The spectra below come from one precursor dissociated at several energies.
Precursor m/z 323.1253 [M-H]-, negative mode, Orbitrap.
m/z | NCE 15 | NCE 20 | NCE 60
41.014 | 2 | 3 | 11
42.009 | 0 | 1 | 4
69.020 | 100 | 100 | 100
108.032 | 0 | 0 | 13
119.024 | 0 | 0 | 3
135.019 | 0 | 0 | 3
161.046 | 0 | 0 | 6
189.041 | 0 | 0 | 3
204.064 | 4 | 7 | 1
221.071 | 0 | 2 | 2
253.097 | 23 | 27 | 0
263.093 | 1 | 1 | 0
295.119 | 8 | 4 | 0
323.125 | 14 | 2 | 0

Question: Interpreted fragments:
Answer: 253.097 C15H13N2O2-; 108.032 C3H2N5-; 69.020 CHN4-
Question: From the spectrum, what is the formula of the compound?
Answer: C16H16N6O2
Question: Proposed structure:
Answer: C(=O)(Nc1cccnc1OC)C(Cc1ccccc1)n1cnnn1
